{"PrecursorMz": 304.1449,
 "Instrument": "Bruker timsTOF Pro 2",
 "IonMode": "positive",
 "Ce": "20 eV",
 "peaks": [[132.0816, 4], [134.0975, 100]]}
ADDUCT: [M+H]+
NEUTRAL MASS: 303.1372
FORMULA: C19H17N3O
SMILES: CN(CCn1cc(C#N)c(=O)c2ccccc21)c1ccccc1
